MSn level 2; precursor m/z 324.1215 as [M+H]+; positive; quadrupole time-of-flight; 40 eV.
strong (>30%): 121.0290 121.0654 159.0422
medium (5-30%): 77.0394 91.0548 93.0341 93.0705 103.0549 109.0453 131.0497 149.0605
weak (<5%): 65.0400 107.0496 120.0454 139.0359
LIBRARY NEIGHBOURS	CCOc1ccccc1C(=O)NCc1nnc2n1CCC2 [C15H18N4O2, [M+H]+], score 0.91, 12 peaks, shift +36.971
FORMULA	C17H16F3NO2
FRAGMENTS	159.0422 C8H6F3+, 149.0605 C9H9O2+, 121.0290 C7H5O2+
GROUPS	amide; benzene ring; trifluoromethyl
SMILES	CCOc1ccccc1C(=O)NCc1ccc(C(F)(F)F)cc1
